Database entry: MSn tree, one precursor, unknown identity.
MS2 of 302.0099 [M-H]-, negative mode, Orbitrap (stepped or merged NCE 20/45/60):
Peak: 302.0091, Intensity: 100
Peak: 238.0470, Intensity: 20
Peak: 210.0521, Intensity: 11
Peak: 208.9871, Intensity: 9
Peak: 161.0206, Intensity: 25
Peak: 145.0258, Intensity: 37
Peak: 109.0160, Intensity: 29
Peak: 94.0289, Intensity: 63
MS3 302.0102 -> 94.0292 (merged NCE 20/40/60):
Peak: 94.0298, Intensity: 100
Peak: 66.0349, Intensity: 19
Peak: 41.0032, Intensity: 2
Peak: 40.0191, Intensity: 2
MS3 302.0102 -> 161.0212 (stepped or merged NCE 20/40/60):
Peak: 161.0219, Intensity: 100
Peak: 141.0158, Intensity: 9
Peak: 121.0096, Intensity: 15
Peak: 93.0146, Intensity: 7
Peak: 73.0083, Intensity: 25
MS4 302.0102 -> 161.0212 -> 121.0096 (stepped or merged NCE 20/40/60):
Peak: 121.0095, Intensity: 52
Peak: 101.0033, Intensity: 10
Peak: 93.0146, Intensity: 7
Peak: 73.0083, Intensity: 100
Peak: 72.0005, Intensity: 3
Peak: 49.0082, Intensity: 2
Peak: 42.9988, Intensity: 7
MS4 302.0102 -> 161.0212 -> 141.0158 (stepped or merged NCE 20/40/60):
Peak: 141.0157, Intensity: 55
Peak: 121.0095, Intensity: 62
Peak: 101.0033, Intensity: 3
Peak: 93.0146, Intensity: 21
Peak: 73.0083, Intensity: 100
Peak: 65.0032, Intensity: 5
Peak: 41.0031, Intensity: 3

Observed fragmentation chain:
C12H7F3NO3S- -(C7H3F3O2S)-> C5H4NO-
FORMULA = C12H8F3NO3S
SMILES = O=S(=O)(c1cccc(C(F)(F)F)c1)c1ccc(O)cn1
